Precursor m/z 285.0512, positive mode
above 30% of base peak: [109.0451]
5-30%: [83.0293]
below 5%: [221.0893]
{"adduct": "[M+H]+", "candidate_formulas": "C12H10F2N2O2S (+2.9 ppm), C12H13FN2OS2 (-5.0 ppm), C9H14ClF5S (+5.0 ppm), C9H14FO7P (-7.7 ppm), C14H9ClN4O (-9.0 ppm); 51 CHNOPSFCl formulas within 10 ppm", "formula": "C12H10F2N2O2S", "fragments": "109.0451 C7H6F+", "groups": "sulfonamide; benzene ring; pyridine; aryl fluoride", "smiles": "O=S(=O)(Cc1cccc(F)c1)Nc1ccncc1F", "instrument": "Bruker timsTOF Pro 2", "collision_energy": "40 eV", "ccs": "156.6"}
